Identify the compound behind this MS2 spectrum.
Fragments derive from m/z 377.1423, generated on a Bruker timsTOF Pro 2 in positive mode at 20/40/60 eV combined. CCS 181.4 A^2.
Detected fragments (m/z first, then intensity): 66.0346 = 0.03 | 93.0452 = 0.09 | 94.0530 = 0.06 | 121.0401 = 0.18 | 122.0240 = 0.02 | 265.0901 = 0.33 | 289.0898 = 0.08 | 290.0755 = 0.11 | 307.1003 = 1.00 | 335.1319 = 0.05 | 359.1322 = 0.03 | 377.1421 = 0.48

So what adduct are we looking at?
[M+H]+
Assign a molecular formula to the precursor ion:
C18H19F2N4O3+
Neutral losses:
C2H2O (ketene) to 335.1319; C4H8O2 (C4H8O2) to 289.0898
Provide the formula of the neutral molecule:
C18H18F2N4O3
Compute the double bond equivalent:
11
Moieties:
amide; benzene ring; pyridine; aryl fluoride
What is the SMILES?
CC(=O)Nc1cc(NC(=O)c2ccnc(NC(=O)C(C)C)c2)c(F)cc1F
